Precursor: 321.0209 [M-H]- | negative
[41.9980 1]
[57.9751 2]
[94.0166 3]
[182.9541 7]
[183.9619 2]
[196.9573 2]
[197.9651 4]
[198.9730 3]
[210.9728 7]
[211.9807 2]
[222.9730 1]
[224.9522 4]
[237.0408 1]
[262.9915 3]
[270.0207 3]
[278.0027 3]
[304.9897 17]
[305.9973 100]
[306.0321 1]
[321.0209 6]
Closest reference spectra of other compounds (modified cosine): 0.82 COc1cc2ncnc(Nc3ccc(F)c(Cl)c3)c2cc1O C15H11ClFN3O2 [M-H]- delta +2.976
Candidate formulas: C11H12F6S2 (-0.9 ppm), C13H11ClN4O2S (-2.9 ppm), C11H5ClF2N8 (-3.7 ppm); 50 CHNOPSFCl formulas within 5 ppm
Which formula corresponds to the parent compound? C13H11ClN4O2S
Give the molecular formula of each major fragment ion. 305.9973 C12H7ClN4O2S-; 304.9897 C12H6ClN4O2S-; 210.9728 C8H4ClN2OS-
Deduced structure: COc1ccc(Cl)c2sc(NC(=O)c3ccnn3C)nc12
Instrument: Orbitrap ID-X
Which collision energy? NCE 45%
